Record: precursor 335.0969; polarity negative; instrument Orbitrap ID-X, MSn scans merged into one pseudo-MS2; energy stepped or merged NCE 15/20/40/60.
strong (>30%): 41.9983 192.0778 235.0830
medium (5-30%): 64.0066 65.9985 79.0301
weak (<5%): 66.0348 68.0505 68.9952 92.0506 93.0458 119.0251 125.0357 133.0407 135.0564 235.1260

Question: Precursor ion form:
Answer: [M-H]-
Question: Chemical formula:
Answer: C12H15F3N4O4
Question: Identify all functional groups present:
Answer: carbamate; pyrrolidine; pyrimidine; trifluoromethyl
Question: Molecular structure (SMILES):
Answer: Cn1c(=O)cc(N2CCC(NC(=O)OCC(F)(F)F)C2)[nH]c1=O
